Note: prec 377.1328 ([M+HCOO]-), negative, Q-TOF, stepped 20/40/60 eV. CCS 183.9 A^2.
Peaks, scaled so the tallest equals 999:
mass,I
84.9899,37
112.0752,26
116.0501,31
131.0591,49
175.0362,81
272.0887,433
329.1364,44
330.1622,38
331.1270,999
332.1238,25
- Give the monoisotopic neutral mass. 332.1348
- What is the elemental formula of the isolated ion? C16H20F3N2O5-
- Exercise: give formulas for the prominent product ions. 331.1270 C15H18F3N2O3-, 116.0501 C8H6N-, 84.9899 CF3O-
- Fragment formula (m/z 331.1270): C15H18F3N2O3-
- Observed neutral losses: CH2O2 (formic acid from the adduct) to 331.1270
- Formula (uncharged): C15H19F3N2O3
- Rings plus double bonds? 6
- Groups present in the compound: amide, alcohol, tertiary amine, benzene ring, piperidine, trifluoromethyl
- Suggested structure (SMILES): NC(=O)CC1(O)CCCN(Cc2ccc(OC(F)(F)F)cc2)C1
- Chemical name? 2-(3-hydroxy-1-{[4-(trifluoromethoxy)phenyl]methyl}piperidin-3-yl)acetamide
